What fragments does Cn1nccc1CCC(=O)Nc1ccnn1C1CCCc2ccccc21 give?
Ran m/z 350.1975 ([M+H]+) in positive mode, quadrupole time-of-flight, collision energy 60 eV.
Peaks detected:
(84.0563, 17)
(91.0552, 75)
(95.0612, 37)
(103.0549, 2)
(109.0764, 5)
(115.0548, 8)
(116.0629, 17)
(129.0705, 16)
(131.0863, 100)
(137.0717, 8)
CCS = 185.9
